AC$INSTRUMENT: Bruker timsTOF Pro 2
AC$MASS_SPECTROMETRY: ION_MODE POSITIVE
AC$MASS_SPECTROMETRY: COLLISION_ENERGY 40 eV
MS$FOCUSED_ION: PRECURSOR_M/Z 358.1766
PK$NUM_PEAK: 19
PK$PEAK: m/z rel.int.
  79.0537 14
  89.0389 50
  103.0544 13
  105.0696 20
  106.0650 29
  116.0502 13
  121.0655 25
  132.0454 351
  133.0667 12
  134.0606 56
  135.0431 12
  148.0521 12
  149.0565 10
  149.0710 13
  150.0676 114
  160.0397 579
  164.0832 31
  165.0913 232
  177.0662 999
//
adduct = [M+H]+
formula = C19H23N3O4
smiles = COc1cc(CCNC(=O)c2ccc(CNC(N)=O)cc2)ccc1OC
